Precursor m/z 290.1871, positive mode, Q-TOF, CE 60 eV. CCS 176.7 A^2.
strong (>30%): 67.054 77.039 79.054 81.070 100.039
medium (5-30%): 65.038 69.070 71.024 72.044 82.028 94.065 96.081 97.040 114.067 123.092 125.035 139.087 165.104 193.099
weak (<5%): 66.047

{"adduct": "[M+H]+", "neutral_mass": "289.1790", "precursor_ion": "C16H24N3O2+", "fragments": "139.087 C7H11N2O+; 94.065 C6H8N+; 81.070 C6H9+; 79.054 C6H7+; 77.039 C6H5+; 72.044 C3H6NO+; 69.070 C5H9+; 67.054 C5H7+", "formula": "C16H23N3O2", "rdbe": "7", "groups": "amide", "smiles": "O=C(CCc1nnc(C2CCCC2)o1)N1CCC12CCC2", "name": "1-{1-azaspiro[3.3]heptan-1-yl}-3-(5-cyclopentyl-1,3,4-oxadiazol-2-yl)propan-1-one"}
